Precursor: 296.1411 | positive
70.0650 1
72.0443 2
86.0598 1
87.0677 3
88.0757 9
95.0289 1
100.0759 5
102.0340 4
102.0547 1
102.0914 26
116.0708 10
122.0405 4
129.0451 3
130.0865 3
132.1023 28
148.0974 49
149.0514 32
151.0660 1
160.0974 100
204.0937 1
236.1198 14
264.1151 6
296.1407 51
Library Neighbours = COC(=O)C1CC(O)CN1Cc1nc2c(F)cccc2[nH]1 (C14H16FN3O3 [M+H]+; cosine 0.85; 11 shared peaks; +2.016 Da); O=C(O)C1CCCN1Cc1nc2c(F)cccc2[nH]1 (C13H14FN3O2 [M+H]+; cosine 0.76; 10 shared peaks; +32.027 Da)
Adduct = [M+H]+
Formula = C14H18FN3O3
Smiles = COC(=O)CN(CCOC)Cc1nc2c(F)cccc2[nH]1
Instrument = Bruker timsTOF Pro 2
Collision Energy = stepped 20/40/60 eV
Ccs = 162.1
